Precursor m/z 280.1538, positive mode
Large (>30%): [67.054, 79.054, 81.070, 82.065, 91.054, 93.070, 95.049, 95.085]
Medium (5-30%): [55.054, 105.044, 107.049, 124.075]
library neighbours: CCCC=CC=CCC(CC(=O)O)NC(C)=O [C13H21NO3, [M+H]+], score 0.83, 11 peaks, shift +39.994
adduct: [M+H]+
candidate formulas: C13H23F2NOS (-1.1 ppm), C10H22ClN5O2 (+1.1 ppm), C9H22N5O3P (+1.8 ppm), C15H21NO4 (-1.9 ppm), C8H21N7O2S (-4.4 ppm); 7 CHNOPSFCl formulas within 5 ppm
formula: C15H21NO4
fragments: 93.070 C7H9+; 79.054 C6H7+; 67.054 C5H7+
smiles: O=C(NC1CC=CCC1C(=O)O)C1CCC2CC1CO2
instrument: Orbitrap ID-X
collision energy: NCE 60
